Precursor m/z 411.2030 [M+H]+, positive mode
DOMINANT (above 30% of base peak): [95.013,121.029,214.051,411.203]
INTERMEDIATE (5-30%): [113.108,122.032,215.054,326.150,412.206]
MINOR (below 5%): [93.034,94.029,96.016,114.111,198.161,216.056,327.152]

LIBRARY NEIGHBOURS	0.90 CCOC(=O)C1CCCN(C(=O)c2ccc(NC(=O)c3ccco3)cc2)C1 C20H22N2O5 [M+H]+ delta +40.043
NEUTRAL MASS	410.1954
CANDIDATE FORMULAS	C12H30ClF3N8S (+0.6 ppm), C22H26N4O4 (+0.8 ppm), C17H27ClN8O2 (+2.9 ppm); 102 CHNOPSFCl formulas within 10 ppm
FORMULA	C22H26N4O4
FRAGMENTS	326.150 C18H20N3O3+; 214.051 C12H8NO3+; 95.013 C5H3O2+
RDBE	12
GROUPS	amide, tertiary amine, benzene ring, piperazine, furan
SMILES	CC(C(=O)NC1CC1)N1CCN(C(=O)c2ccc(NC(=O)c3ccco3)cc2)CC1
INSTRUMENT	Bruker timsTOF Pro 2
COLLISION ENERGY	20/40/60 eV combined
CCS	216.4
